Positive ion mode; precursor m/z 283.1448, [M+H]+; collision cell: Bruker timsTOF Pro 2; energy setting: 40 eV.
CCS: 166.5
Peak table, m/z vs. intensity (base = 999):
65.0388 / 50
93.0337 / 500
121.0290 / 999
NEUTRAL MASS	282.1368
CANDIDATE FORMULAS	C17H18N2O2 (+2.5 ppm), C7H16F2N8O2 (+3.9 ppm), C7H19FN8OS (-4.0 ppm), C14H22ClF3 (+4.6 ppm); 22 CHNOPSFCl formulas within 10 ppm
FORMULA	C17H18N2O2
SMILES	O=C(c1cccc(O)c1)N1CCC(Nc2ccccc2)C1
